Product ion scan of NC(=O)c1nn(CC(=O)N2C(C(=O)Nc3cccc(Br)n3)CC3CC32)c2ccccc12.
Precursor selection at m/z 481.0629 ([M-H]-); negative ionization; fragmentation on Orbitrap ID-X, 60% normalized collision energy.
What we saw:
abundant (> 30 %): 78.9185 [Br-]	91.0298 [C5H3N2-]	170.9563 [C5H4BrN2-] | less abundant (5–30 %): 117.0456 [C7H5N2-]	266.0936 [C15H12N3O2-] | low abundance (≤ 5 %): 102.0346 [C7H4N-]	108.0452 [C6H6NO-]	160.0516 [C8H6N3O-]
